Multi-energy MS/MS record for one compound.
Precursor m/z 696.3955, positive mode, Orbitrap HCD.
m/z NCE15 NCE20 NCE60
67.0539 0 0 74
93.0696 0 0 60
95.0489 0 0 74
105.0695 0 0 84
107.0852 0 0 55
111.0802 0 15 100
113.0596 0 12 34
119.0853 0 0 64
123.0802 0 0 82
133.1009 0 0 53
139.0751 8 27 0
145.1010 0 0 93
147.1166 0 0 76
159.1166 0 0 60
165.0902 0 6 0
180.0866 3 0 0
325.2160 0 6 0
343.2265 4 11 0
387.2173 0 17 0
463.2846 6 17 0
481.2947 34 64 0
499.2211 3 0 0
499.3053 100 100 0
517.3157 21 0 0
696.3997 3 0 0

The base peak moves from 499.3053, C30H43O6+, at the lowest energy to 111.0802, C7H11O+, at the highest.
ADDUCT	[M+NH4]+
FRAGMENTS	517.3157 C30H45O7+; 499.3053 C30H43O6+; 481.2947 C30H41O5+; 463.2846 C30H39O4+; 343.2265 C22H31O3+; 159.1166 C12H15+; 147.1166 C11H15+; 145.1010 C11H13+
FORMULA	C36H54O12
SMILES	CC(C)(O)C=CC(=O)C(C)(O)C1C(O)CC2(C)C3CC=C4C(CC(OC5OC(CO)C(O)C(O)C5O)C(=O)C4(C)C)C3(C)C(=O)CC12C
NAME	arvenin III
